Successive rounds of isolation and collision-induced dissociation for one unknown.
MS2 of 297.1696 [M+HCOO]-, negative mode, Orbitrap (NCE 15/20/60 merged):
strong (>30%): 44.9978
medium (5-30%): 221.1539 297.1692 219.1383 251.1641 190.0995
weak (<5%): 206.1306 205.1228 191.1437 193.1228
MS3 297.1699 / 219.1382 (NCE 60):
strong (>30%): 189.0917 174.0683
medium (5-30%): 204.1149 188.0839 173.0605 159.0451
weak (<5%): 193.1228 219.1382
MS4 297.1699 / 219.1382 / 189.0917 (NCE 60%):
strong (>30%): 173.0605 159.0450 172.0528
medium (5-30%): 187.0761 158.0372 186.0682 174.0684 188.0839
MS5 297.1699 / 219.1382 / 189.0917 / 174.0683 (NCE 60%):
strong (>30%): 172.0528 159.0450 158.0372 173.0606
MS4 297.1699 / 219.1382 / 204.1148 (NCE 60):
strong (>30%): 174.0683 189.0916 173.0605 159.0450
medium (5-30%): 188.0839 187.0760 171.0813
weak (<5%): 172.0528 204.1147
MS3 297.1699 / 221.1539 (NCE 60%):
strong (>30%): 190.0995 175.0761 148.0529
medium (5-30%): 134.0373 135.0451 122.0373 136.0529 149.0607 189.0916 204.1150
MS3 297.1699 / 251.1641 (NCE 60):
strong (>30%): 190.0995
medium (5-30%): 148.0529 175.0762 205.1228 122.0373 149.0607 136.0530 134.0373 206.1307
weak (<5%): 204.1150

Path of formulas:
C16H25O5-, minus C2H6O3 gives C14H19O2-, minus C2H6 gives C12H13O2-, minus CH3 gives C11H10O2-
C16H25O5-, minus C2H6O3 gives C14H19O2-, minus CH3 gives C13H16O2-
C16H25O5-, minus C2H4O3 gives C14H21O2-
C16H25O5-, minus CH2O2 gives C15H23O3-
From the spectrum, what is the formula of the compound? C15H24O3
2D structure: CC1=CC(=O)C2C(C)(C)CCCC2(C)C1(O)CO
What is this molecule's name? 9alpha,11-Dihydroxydrim-7-en-6-one
